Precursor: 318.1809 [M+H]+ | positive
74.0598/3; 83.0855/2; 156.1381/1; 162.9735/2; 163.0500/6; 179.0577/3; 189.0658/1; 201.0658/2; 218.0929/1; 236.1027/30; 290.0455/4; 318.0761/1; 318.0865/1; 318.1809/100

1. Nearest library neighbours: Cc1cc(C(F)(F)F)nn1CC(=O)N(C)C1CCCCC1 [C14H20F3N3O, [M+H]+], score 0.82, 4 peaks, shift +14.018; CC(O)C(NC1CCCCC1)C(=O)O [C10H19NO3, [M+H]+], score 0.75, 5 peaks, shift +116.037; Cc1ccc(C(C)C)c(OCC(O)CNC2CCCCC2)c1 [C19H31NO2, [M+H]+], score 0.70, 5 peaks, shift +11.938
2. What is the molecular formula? C17H23N3O3
3. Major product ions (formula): 236.1027 C11H14N3O3+, 163.0500 C8H7N2O2+
4. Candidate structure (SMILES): c1cc(-c2nnco2)ccc1OCC(O)CNC1CCCCC1
5. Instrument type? Orbitrap ID-X
6. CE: NCE 20%
